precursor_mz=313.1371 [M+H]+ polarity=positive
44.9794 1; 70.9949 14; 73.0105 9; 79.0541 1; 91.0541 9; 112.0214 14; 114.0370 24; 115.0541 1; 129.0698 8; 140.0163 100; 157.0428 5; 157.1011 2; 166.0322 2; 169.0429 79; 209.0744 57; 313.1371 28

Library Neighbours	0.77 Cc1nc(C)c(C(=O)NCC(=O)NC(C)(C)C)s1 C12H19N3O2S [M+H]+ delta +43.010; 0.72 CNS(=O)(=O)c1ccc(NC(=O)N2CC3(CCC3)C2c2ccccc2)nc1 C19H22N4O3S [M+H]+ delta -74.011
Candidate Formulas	C18H20N2OS (+0.6 ppm), C15H21FN2O2S (-3.1 ppm), C13H20F4N2S (+4.8 ppm); 18 CHNOPSFCl formulas within 5 ppm
Formula	C18H20N2OS
Fragments	209.0744 C10H13N2OS+, 169.0429 C7H9N2OS+, 140.0163 C6H6NOS+, 114.0370 C5H8NS+, 112.0214 C5H6NS+
Diagnostic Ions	91.0541 = benzyl/tropylium
Smiles	c1(C)nc(C)sc1C(=O)N1CC2(CC(c3ccccc3)C2)C1
Instrument	Orbitrap ID-X
Collision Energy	NCE 45
